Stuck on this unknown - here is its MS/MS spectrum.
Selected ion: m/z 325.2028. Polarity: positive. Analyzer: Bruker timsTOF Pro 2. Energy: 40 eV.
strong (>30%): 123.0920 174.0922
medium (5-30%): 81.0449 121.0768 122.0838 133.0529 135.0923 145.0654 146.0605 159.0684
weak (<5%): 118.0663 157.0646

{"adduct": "[M+H]+", "formula": "C19H24N4O", "groups": "secondary amine; nitrile; benzene ring; imidazole", "name": "4-(3-{[({5H,6H,7H,8H-imidazo[1,2-a]pyridin-8-yl}methyl)amino]methyl}phenoxy)butanenitrile", "smiles": "N#CCCCOc1cccc(CNCC2CCCn3ccnc32)c1"}
